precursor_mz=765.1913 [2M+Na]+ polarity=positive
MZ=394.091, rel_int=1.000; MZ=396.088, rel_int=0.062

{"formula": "C17H17ClF3N3O", "instrument": "Bruker timsTOF Pro 2", "collision_energy": "40 eV", "ccs": "254.3"}
